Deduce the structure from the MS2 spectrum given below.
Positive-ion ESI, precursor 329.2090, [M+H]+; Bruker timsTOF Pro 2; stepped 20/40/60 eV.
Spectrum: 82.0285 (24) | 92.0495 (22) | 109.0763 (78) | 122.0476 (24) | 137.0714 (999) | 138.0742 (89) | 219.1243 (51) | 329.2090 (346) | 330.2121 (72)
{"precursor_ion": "C17H25N6O+", "formula": "C17H24N6O", "groups": "amide, piperidine, pyrazole", "smiles": "CCc1nn(C)cc1C(=O)N1CCCC(c2nncn2C2CC2)C1"}
